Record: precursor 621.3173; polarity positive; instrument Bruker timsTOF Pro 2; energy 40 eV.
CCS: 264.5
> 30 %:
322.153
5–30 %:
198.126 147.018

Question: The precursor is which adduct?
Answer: [2M+Na]+
Question: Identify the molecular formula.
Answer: C17H21N3O2
Question: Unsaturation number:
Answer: 9
Question: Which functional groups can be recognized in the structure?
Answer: urea; benzene ring; pyrrolidine
Question: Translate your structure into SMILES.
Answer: Cc1cc(NC(=O)N2CCC(c3ccccc3)C2(C)C)no1
